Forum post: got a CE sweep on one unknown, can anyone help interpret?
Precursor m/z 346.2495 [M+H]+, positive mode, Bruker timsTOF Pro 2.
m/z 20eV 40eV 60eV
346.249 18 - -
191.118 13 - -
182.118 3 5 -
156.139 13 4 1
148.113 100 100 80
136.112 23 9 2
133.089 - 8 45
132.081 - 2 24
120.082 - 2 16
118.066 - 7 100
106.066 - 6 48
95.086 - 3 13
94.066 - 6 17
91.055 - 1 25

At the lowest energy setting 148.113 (C10H14N+) is the base peak; at the highest, 118.066 (C8H8N+) is.
{"fragments": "191.118 C11H15N2O+, 156.139 C9H18NO+, 148.113 C10H14N+, 136.112 C9H14N+, 133.089 C9H11N+, 132.081 C9H10N+, 120.082 C8H10N+, 118.066 C8H8N+", "formula": "C20H31N3O2", "smiles": "CCCNc1ccc(CNC(=O)N2CCOC3(CCCCC3)C2)cc1"}
